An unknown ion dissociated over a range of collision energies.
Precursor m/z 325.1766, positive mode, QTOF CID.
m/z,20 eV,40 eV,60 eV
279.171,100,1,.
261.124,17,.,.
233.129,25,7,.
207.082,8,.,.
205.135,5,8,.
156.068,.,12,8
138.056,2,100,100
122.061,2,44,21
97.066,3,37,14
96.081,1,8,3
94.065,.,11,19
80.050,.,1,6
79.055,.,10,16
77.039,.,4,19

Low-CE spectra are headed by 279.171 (C15H23N2O3+); high-CE spectra are headed by 138.056 (C7H8NO2+).
Adduct: [M+H]+
Fragments: 279.171 C15H23N2O3+, 261.124 C14H17N2O3+, 233.129 C13H17N2O2+, 156.068 C7H10NO3+, 138.056 C7H8NO2+, 122.061 C7H8NO+, 97.066 C6H9O+, 94.065 C6H8N+
Formula: C16H24N2O5
Smiles: CCOC1CC(NC(=O)c2cc(C(C)C)on2)(C(=O)O)C1(C)C
Name: 3-ethoxy-2,2-dimethyl-1-[5-(propan-2-yl)-1,2-oxazole-3-amido]cyclobutane-1-carboxylic acid
